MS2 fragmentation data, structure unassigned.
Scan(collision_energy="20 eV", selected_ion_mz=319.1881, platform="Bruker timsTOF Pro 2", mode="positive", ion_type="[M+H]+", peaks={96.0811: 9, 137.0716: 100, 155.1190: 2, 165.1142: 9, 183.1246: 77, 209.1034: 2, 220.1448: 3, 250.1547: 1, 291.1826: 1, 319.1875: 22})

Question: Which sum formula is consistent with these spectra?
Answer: C15H22N6O2
Question: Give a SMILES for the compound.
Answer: CC(C)c1[nH]ncc1C(=O)N1CCCC(O)(Cn2ccnn2)C1
